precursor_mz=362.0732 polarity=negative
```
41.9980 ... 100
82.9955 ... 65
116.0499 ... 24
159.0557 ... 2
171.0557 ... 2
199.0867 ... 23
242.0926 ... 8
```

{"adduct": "[M+Cl]-", "candidate_formulas": "C17H17N3O2S (-1.1 ppm), C9H19ClFN7OS (-1.9 ppm), C10H17N9S2 (-3.2 ppm), C19H18ClNO2 (+3.6 ppm), C11H19ClF5NO2 (+4.1 ppm); 30 CHNOPSFCl formulas within 5 ppm", "formula": "C17H17N3O2S", "diagnostic_ions": "41.9980 = cyanate", "groups": "amide; benzene ring; indole; thiophene", "smiles": "O=C(NCCCNC(=O)c1cccs1)c1cc2ccccc2[nH]1", "name": "N-{3-[(thiophen-2-ylcarbonyl)amino]propyl}-1H-indole-2-carboxamide", "instrument": "Orbitrap ID-X", "collision_energy": "60% (normalized)"}
